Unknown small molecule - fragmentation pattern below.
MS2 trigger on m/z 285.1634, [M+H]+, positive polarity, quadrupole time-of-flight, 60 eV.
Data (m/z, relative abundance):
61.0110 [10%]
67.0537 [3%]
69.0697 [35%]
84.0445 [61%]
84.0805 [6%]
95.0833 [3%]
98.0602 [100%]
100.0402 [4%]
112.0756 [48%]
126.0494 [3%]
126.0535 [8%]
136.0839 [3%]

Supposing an [M+H]+ ion, M works out to 285.1634 - 1.0073 = 284.1561 Da.
Even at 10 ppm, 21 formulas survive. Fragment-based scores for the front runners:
C14H24N2O2S +1.0 ppm, 98%
C9H19F3N6O -3.9 ppm, 89%
C7H21FN8OS +6.4 ppm, 94%
C14H21FN2O3 +8.8 ppm, 94%
m/z 61.0110 unexplained by C14H21FN2O3; explained by C14H24N2O2S as C2H5S+.
Best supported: C14H24N2O2S, mass error +1.0 ppm, RDBE 4.
How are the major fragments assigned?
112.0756 C6H10NO+, loss of C8H15NOS
98.0602 C5H8NO+, loss of C9H17NOS
84.0445 C4H6NO+, loss of C10H19NOS
69.0697 C5H9+, loss of C9H16N2O2S
61.0110 C2H5S+, loss of C12H20N2O2
Which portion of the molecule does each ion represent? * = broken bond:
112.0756 *C1CC(=O)N(CC)C1
69.0697 *C1CCCC1
Pretty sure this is C1CCC(SCCNC(=O)C2CC(=O)N(CC)C2)C1 - formula checks out as C14H24N2O2S.
